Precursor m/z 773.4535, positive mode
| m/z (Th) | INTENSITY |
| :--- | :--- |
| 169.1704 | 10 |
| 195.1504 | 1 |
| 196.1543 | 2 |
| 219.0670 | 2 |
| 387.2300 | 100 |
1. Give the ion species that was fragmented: [2M+H]+
2. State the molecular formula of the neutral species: C20H27FN6O
3. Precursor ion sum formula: C40H55F2N12O2+
4. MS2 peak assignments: 387.2300 C20H28FN6O+; 169.1704 C10H21N2+
5. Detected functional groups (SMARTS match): tertiary amine; urea; benzene ring; piperidine; pyrrolidine; aryl fluoride
6. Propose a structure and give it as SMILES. CN1CCC(C2CCN(C(=O)NCc3nc(-c4ccc(F)cc4)n[nH]3)C2)CC1
7. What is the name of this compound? N-{[3-(4-fluorophenyl)-1H-1,2,4-triazol-5-yl]methyl}-3-(1-methylpiperidin-4-yl)pyrrolidine-1-carboxamide
8. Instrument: Bruker timsTOF Pro 2
9. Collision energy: 40 eV
10. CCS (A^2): 262.4
